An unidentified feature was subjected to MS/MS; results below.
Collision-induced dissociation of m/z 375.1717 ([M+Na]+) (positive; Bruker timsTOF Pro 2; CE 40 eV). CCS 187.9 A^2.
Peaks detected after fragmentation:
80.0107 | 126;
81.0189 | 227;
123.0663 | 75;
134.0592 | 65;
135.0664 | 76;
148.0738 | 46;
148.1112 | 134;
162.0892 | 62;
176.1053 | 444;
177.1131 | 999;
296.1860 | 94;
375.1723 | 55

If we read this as [M+Na]+, the neutral should be 375.1717 - 22.9892 = 352.1825 Da.
45 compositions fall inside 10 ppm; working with C18H28N2O3S (+1.2 ppm; RDBE 6).
Identify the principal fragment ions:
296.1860 C17H25N2NaO+, loss of CH3O2S
177.1131 C9H16NNaO+, loss of C9H12NO2S
176.1053 C9H15NNaO+, loss of C9H13NO2S
148.1112 C10H14N+, loss of C8H14NNaO3S
135.0664 C6H10NNaO+, loss of C12H18NO2S
81.0189 C2H4NNaO+, loss of C16H24NO2S
80.0107 C2H3NNaO+, loss of C16H25NO2S
Give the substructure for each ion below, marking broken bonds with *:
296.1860 *N(CC(=O)N(C)C1CCCCCC1)c1ccccc1C
177.1131 *C(=O)N(C)C1CCCCCC1
176.1053 *C(=O)N(C)C1CCCCCC1
81.0189 *C(=O)N(*)C
In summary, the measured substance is Cc1ccccc1N(CC(=O)N(C)C1CCCCCC1)S(C)(=O)=O, of composition C18H28N2O3S.
